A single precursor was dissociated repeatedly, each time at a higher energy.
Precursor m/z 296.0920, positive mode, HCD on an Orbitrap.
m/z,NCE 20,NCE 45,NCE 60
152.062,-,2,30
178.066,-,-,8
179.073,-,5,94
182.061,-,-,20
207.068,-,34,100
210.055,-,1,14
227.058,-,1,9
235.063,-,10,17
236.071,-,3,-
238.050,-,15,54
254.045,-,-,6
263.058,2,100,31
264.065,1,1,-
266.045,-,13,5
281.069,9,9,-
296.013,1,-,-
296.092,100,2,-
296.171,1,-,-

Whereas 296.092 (C17H14NO4+) is the most intense fragment under gentle conditions, 207.068 (C14H9NO+) prevails under harsh ones.
How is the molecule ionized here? [M+H]+. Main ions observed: 266.045 C15H8NO4+; 263.058 C16H9NO3+; 238.050 C14H8NO3+; 235.063 C15H9NO2+; 207.068 C14H9NO+. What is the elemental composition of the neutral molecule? C17H13NO4. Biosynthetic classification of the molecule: Alkaloids; Tyrosine alkaloids; Aporphine alkaloids. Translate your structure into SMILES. COc1c(OC)c(O)c2c3c(cc4ccccc42)NC(=O)c13. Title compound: Piperolactam D.
